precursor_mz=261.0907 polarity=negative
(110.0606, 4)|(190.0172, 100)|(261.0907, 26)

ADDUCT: [M-H]-
NEUTRAL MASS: 262.0987
FORMULA: C10H18N2O4S
FRAGMENTS: 190.0172 C6H8NO4S-; 110.0606 C6H8NO-
SMILES: O=C(O)C1CCC(NS(=O)(=O)N2CCCC2)C1
INSTRUMENT: Orbitrap ID-X
COLLISION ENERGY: NCE 20
